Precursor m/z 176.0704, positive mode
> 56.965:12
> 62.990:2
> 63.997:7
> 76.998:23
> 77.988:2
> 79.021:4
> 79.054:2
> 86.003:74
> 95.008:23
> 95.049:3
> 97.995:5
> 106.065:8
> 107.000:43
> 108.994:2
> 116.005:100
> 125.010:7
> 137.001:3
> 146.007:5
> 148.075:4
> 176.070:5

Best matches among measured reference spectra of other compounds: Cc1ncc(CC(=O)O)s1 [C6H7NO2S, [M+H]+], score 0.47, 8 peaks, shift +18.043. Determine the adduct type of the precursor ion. [M+H-H2O]+. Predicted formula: C10H11NO3. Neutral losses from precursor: CO (carbon monoxide) to 148.075. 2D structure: CC(=O)Nc1ccc(C)c(C(=O)O)c1. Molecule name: 5-acetamido-2-methylbenzoic acid. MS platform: Orbitrap ID-X. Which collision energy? stepped or merged NCE 20/30/60.
